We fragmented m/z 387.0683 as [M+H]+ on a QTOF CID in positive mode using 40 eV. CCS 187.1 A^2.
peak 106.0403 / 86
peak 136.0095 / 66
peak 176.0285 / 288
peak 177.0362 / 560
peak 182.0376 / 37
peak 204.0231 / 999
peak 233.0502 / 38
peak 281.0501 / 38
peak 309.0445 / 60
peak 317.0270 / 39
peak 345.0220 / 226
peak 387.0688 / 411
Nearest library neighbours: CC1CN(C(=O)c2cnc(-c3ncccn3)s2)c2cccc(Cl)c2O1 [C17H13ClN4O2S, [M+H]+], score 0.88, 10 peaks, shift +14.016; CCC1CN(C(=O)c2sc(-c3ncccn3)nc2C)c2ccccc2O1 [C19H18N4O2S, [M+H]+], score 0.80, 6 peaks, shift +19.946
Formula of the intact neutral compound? C18H15ClN4O2S
What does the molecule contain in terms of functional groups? amide; benzene ring; thiazole; pyrimidine; aryl chloride
Candidate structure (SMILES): Cc1nc(-c2ncccn2)sc1C(=O)N1CC(C)Oc2c(Cl)cccc21
